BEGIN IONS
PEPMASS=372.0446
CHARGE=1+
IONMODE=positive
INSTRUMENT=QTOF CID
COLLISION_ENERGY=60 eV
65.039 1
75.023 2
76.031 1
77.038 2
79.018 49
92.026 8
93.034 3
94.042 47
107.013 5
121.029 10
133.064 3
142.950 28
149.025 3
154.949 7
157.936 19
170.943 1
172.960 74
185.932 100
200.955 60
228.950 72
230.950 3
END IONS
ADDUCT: [M+H]+
FORMULA: C15H18BrNO5
SMILES: CCOc1c(Br)cc(C(=O)N(CC(=O)O)C2CC2)cc1OC
